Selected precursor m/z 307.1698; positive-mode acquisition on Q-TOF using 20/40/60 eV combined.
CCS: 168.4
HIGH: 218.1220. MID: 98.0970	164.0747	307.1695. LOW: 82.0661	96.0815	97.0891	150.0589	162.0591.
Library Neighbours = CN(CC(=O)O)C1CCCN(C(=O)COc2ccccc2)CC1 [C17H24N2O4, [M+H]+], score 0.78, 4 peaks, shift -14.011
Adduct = [M+H]+
Neutral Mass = 306.1613
Formula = C13H26N2O4S
Fragments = 218.1220 C10H20NO2S+; 164.0747 C6H14NO2S+; 162.0591 C6H12NO2S+; 98.0970 C6H12N+; 96.0815 C6H10N+
Smiles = CCCCS(=O)(=O)N1CCCC(N(C)CC(=O)O)CC1
